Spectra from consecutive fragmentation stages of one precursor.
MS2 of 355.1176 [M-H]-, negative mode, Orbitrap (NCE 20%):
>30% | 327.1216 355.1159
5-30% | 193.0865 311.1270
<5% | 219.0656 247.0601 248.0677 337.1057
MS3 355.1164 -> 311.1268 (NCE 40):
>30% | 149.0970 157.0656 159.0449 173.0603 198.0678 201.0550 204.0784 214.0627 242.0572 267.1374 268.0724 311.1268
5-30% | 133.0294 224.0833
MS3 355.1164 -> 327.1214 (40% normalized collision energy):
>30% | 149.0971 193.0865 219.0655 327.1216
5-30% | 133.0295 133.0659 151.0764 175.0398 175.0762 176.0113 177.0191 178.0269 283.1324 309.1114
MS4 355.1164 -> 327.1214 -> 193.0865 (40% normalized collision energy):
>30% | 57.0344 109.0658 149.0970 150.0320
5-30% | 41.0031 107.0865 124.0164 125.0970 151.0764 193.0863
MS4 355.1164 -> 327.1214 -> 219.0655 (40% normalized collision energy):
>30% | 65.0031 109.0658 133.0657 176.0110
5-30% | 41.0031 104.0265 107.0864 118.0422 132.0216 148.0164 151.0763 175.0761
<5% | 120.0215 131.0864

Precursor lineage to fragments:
C20H19O6- -(CO2)-> C19H19O4-
C20H19O6- -(CO)-> C19H19O5- -(C8H6O2)-> C11H13O3-
C20H19O6- -(CO)-> C19H19O5- -(C7H8O)-> C12H11O4-
Proposed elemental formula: C20H20O6. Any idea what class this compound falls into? Flavans. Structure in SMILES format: Oc1ccc(C2Oc3c(CC=C(C)C)c(O)cc(O)c3C(=O)C2O)cc1. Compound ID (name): (2S,3S)-3,5,7-Trihydroxy-2-(4-hydroxyphenyl)-8-(3-methylbut-2-enyl)-2,3-dihydrochromen-4-one.
